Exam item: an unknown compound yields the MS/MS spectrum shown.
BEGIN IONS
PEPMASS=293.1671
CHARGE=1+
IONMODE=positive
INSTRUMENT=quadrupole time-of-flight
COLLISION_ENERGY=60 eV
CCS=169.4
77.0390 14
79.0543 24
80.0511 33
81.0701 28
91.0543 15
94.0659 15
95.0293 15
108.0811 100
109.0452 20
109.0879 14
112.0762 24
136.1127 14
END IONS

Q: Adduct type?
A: [M+H]+
Q: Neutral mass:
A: 292.1587
Q: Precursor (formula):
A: C16H22FN2O2+
Q: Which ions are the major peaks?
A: 112.0762 C6H10NO+, 109.0452 C7H6F+, 108.0811 C7H10N+, 95.0293 C6H4F+, 91.0543 C7H7+, 81.0701 C6H9+, 79.0543 C6H7+, 77.0390 C6H5+
Q: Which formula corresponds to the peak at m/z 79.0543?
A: C6H7+
Q: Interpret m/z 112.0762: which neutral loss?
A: C10H12FNO
Q: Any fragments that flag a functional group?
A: 109.0452 = fluorobenzyl; 77.0390 = phenyl
Q: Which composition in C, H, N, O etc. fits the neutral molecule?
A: C16H21FN2O2
Q: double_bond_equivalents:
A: 7
Q: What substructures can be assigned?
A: amide, tertiary amine, benzene ring, pyrrolidine, aryl fluoride
Q: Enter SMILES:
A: NC(=O)C12CCCC1CN(CCOc1ccc(F)cc1)C2
